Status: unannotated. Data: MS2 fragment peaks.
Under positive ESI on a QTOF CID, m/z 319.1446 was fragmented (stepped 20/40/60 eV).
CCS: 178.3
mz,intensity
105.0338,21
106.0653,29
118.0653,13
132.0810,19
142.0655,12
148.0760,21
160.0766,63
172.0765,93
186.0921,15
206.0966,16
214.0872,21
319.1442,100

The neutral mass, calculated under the [M+H-CH3OH]+ assumption, is 319.1446 + 31.0189 = 350.1635 Da.
Candidates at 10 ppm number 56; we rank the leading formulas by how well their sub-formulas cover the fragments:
C12H24FN6O3P +1.1 ppm, 100%
C21H22N2O3 +1.4 ppm, 100%
C15H23N6O2P +4.4 ppm, 100%
C14H19FN8O2 +5.8 ppm, 100%
Fragment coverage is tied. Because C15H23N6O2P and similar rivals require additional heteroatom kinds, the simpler C21H22N2O3 is chosen (+1.4 ppm; RDBE 12).
How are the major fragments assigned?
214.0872 C13H12NO2+, loss of C7H7N
172.0765 C11H10NO+, loss of C9H9NO
160.0766 C10H10NO+, loss of C10H9NO
148.0760 C9H10NO+, loss of C11H9NO
106.0653 C7H8N+, loss of C13H11NO2
Rough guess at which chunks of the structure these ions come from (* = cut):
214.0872 *C(=O)CCCc1ncc(-c2ccccc2)o1
172.0765 *CCc1ncc(-c2ccccc2)o1
160.0766 *Cc1ncc(-c2ccccc2)o1
106.0653 *Cc1ccccc1N*
Compound: N-[2-(methoxymethyl)phenyl]-4-(5-phenyl-1,3-oxazol-2-yl)butanamide. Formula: C21H22N2O3. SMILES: COCc1ccccc1NC(=O)CCCc1ncc(-c2ccccc2)o1.
